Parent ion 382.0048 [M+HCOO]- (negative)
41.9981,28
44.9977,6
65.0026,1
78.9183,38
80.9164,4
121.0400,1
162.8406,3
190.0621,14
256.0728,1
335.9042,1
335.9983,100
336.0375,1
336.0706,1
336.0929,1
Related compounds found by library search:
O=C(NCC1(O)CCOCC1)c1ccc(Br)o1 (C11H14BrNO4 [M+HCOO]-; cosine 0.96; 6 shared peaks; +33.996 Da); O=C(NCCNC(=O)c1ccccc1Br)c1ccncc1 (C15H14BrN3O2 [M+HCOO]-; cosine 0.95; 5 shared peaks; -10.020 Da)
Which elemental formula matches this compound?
C13H12BrN3O3
Determine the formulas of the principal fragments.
335.9983 C13H11BrN3O3-; 190.0621 C9H8N3O2-; 78.9183 Br-; 41.9981 CNO-
Which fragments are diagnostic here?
78.9183 = bromide; 41.9981 = cyanate
How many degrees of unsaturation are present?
9
Tentative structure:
c1(C(=O)NCCNC(=O)c2ccc(Br)o2)cccnc1
Instrument:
Orbitrap ID-X
Collision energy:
merged NCE 15/20/60
